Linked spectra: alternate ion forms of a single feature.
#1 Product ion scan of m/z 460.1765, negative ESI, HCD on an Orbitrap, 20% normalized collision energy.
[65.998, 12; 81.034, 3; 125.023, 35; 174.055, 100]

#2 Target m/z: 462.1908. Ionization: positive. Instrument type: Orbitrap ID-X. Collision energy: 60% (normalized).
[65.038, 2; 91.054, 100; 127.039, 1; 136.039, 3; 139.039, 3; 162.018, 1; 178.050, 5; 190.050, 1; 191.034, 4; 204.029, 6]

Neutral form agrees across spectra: 461.1838 from 460.1765 as [M-H]-, 461.1835 from 462.1908 as [M+H]+.
1. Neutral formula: C27H27NO6
2. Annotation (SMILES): CCCCOc1ccccc1C1C(C(=O)OCc2ccccc2)=C(N)Oc2cc(C)oc(=O)c21
